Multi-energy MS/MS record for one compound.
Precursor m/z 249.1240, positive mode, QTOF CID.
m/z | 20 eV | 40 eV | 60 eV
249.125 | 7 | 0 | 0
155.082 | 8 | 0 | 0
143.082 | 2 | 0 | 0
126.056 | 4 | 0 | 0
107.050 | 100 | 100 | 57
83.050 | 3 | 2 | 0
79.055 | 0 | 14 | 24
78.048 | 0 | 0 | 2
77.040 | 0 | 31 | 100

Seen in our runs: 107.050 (C7H7O+) tops the low-energy scan, 77.040 (C6H5+) tops the high-energy scan.
1. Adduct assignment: [M+H]+
2. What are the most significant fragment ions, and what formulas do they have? 107.050 C7H7O+, 79.055 C6H7+, 77.040 C6H5+
3. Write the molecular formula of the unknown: C13H16N2O3
4. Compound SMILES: CC1NC(=O)N(Cc2cccc(O)c2)C(=O)C1C
5. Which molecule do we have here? 3-[(3-hydroxyphenyl)methyl]-5,6-dimethyl-1,3-diazinane-2,4-dione
